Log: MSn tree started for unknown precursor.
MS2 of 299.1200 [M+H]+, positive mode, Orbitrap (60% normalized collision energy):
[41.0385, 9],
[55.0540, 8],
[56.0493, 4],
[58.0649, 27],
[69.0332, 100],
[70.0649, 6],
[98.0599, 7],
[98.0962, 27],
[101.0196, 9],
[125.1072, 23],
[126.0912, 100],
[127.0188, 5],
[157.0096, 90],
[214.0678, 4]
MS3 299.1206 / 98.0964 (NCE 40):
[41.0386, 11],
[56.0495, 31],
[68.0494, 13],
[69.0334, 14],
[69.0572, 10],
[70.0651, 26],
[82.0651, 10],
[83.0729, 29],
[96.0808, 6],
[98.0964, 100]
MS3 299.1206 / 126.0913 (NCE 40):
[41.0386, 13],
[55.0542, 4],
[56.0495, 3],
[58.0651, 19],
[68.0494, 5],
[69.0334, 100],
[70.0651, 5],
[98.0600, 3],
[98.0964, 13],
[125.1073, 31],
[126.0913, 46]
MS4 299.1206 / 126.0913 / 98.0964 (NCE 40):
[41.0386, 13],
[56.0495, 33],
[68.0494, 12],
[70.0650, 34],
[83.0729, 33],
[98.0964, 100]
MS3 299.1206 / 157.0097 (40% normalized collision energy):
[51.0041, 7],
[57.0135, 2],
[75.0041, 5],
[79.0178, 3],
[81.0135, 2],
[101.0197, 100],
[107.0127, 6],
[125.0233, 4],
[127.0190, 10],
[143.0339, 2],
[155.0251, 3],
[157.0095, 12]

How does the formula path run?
C14H17F2N2O3+, minus C8H5F2NO3 gives C6H12N+
C14H17F2N2O3+, minus C7H5F2NO2 gives C7H12NO+, minus CO gives C6H12N+
C14H17F2N2O3+, minus C7H14N2O gives C7H3F2O2+
{"formula": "C14H16F2N2O3", "smiles": "CC(CN1CCCC1=O)NC(=O)c1c(F)ccc(O)c1F"}
